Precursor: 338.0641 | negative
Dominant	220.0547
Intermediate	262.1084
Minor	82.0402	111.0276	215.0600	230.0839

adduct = [M-H]-
neutral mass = 339.0711
formula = C14H17N3O3S2
fragments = 220.0547 C10H10N3OS-
smiles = O=C(CCc1cccs1)Nc1ccnn1C1CCS(=O)(=O)C1
instrument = Bruker timsTOF Pro 2
collision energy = 20 eV
ccs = 185.9
